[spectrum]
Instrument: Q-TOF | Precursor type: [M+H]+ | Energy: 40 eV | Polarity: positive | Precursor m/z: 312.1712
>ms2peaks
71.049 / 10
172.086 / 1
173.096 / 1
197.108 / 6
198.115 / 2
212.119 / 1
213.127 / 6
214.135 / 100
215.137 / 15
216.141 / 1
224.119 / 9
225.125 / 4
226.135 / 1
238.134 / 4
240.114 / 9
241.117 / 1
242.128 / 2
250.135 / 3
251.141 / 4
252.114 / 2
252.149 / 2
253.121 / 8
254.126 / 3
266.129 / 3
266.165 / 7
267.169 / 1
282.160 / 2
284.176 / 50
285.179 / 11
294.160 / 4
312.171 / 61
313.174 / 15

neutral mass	311.1634
precursor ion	C18H22N3O2+
fragments	294.160 C18H20N3O+; 284.176 C17H22N3O+; 266.165 C17H20N3+; 240.114 C14H14N3O+; 224.119 C14H14N3+; 214.135 C13H16N3+; 197.108 C13H13N2+; 71.049 C4H7O+
neutral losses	H2O (water) to 294.160; CO (carbon monoxide) to 284.176; C4H8O2 (C4H8O2) to 224.119
formula	C18H21N3O2
rdbe	10
groups	amide, benzene ring, imidazole
smiles	O=C(Nc1cccc(-c2cn3c(n2)CCCC3)c1)C1CCCO1
